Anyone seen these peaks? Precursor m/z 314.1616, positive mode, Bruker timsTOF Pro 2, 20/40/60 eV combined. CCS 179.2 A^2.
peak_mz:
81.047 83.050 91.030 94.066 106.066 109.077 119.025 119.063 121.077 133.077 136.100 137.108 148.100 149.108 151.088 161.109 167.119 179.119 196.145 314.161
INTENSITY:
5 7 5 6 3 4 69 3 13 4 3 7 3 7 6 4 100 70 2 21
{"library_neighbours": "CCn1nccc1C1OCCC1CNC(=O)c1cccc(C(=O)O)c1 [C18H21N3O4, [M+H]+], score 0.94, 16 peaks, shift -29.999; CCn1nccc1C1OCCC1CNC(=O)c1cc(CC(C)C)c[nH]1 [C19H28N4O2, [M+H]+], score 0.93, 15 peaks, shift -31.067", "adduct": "[M+H]+", "neutral_mass": "313.1539", "formula": "C16H19N5O2", "fragments": "179.119 C10H15N2O+, 167.119 C9H15N2O+, 149.108 C9H13N2+, 121.077 C7H9N2+, 119.025 C6H3N2O+", "smiles": "c1cnn(CC)c1C1OCCC1CNC(=O)c1c[nH]c(C#N)c1"}
